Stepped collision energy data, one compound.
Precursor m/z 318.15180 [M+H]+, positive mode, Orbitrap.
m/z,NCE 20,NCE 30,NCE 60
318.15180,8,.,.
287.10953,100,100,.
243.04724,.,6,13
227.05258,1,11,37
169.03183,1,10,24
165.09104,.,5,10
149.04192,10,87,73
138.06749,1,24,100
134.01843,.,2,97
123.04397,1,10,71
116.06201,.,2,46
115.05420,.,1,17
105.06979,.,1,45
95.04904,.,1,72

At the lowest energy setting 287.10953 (C17H19O2S+) is the base peak; at the highest, 138.06749 (C8H10O2+) is.
- What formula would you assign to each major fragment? 287.10953 C17H19O2S+, 243.04724 C14H11O2S+, 227.05258 C14H11OS+, 169.03183 C8H9O2S+, 149.04192 C9H9S+, 138.06749 C8H10O2+, 134.01843 C8H6S+, 123.04397 C7H7O2+
- Neutral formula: C18H23NO2S
- Report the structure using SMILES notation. CNC(C)Cc1ccccc1Sc1ccc(OC)c(OC)c1
